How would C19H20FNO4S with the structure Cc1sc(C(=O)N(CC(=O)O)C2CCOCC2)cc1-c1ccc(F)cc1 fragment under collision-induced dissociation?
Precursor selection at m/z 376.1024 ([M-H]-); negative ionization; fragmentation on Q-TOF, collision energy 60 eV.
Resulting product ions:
(96.004, 5)(C5H4S-) (151.002, 4) (157.046, 5) (159.061, 39) (164.010, 6) (170.020, 4)(C11H6S-) (171.027, 13)(C11H7S-) (189.018, 16)(C11H6FS-) (190.026, 100)(C11H7FS-) (191.033, 60)(C11H8FS-)
